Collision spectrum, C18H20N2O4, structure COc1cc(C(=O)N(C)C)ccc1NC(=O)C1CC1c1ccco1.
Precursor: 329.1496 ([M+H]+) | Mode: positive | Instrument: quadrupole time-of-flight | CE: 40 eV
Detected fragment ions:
150.056 100 C8H8NO2+
72.045 56 C3H6NO+
79.054 42 C6H7+
107.050 41 C7H7O+
135.043 32 C8H7O2+
77.039 26 C6H5+
122.061 10 C7H8NO+
195.112 4 C10H15N2O2+
CCS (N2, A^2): 189.9
